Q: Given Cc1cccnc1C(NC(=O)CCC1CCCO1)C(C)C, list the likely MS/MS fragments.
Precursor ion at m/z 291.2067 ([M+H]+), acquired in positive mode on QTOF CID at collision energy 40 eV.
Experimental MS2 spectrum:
       m/z    int [%]
  148.1128        100
  133.0889          5
  127.0757          9
  118.0653          5
  107.0732         11
  106.0653         11
   85.0284         18
   81.0699          9
CCS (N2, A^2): 167.8
